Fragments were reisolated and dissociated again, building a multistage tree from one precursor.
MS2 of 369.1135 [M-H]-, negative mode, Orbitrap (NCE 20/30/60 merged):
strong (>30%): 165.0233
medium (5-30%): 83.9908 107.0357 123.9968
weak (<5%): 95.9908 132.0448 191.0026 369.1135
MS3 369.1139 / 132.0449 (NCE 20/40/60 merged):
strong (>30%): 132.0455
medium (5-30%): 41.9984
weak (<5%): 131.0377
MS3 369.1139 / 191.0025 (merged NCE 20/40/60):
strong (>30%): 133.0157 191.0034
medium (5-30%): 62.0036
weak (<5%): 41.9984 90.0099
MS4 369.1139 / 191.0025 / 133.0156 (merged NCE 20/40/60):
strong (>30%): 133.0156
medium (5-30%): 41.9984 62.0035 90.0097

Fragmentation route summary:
C17H17N6O2S-, minus C9H11N5OS gives C8H6NO-
C17H17N6O2S-, minus C10H14N2O gives C7H3N4OS-, minus C2H2S gives C5HN4O-
Proposed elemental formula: C17H18N6O2S. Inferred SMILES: CN(C)C(=O)Cc1ccccc1NC(=O)Nc1cn[nH]c1-c1nccs1.
